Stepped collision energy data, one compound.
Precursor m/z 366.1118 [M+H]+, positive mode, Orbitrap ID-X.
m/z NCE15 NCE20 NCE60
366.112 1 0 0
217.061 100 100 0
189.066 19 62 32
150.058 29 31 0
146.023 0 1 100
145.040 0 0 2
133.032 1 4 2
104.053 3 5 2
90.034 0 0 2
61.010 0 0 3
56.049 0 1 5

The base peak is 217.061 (C11H9N2O3+) when the collision energy is low and 146.023 (C8H4NO2+) when it is high.
fragments	217.061 C11H9N2O3+; 189.066 C10H9N2O2+; 150.058 C5H12NO2S+; 146.023 C8H4NO2+
formula	C16H19N3O5S
smiles	CSCCC(NC(=O)C(C)n1c(=O)[nH]c2ccccc2c1=O)C(=O)O
name	EiM07-17664
